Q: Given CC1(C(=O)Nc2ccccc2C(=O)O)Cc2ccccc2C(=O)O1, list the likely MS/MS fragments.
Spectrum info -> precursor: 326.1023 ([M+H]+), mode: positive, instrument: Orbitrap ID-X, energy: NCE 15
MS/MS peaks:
(189.055,100)
(308.092,73)
(138.055,54)
(290.081,38)
(120.044,28)
(161.060,25)
(145.065,24)
(133.028,17)
(262.086,15)
(326.099,12)
(117.070,2)
